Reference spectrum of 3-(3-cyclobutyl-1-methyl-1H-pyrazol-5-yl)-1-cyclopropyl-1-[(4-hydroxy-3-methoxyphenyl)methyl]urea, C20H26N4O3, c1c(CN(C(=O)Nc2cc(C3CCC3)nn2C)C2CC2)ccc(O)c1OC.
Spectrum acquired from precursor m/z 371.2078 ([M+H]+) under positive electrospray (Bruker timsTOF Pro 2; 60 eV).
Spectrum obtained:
150.0669 | 100 C7H8N3O+
137.0603 | 20 C8H9O2+
122.0369 | 9
94.0421 | 6
178.0982 | 6 C9H12N3O+
124.0877 | 3 C6H10N3+
83.0248 | 2
95.0611 | 2 C5H7N2+
